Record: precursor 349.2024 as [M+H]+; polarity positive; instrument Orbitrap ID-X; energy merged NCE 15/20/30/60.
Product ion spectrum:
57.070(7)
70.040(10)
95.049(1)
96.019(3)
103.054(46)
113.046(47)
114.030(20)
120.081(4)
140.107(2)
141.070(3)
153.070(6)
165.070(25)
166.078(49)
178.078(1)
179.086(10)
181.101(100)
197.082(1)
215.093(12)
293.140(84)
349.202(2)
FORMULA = C21H24N4O
SMILES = CC(C)(C)n1cnc(C(=O)NCC(c2ccccc2)c2ccccc2)n1
